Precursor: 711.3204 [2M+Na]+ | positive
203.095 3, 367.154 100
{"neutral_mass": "344.1649", "formula": "C18H21FN4O2", "precursor_ion": "C36H42F2N8NaO4+", "smiles": "COc1ncc(C)cc1NC(=O)N1CCN(c2ccccc2F)CC1", "name": "4-(2-fluorophenyl)-N-(2-methoxy-5-methylpyridin-3-yl)piperazine-1-carboxamide", "instrument": "Bruker timsTOF Pro 2", "collision_energy": "stepped 20/40/60 eV", "ccs": "271.3"}
